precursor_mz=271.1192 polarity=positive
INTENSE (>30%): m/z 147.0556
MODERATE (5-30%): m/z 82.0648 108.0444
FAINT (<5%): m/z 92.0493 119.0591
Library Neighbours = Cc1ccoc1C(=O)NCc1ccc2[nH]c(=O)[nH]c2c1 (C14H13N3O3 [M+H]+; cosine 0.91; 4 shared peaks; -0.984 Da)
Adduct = [M+H]+
Neutral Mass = 270.1117
Formula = C14H14N4O2
Groups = amide, benzene ring, imidazole
Smiles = Cn1ccc(C(=O)NCc2ccc3[nH]c(=O)[nH]c3c2)c1
Instrument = Bruker timsTOF Pro 2
Collision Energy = 40 eV
Ccs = 166.9
